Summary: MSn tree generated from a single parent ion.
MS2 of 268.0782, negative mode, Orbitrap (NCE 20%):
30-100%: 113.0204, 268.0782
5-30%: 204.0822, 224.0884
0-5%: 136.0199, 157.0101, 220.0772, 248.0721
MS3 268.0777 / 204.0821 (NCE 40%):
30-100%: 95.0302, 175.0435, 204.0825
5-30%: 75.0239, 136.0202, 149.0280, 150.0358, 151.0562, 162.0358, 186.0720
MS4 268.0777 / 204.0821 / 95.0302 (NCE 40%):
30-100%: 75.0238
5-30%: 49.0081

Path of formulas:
C13H12F2NO3-, minus CHFO2 gives C12H11FNO-, minus C6H7NO gives C6H4F-
ADDUCT	[M-H]-
FORMULA	C13H13F2NO3
SMILES	Fc1ccc(F)c(C(=O)NC2(C(=O)O)CCCC2)c1
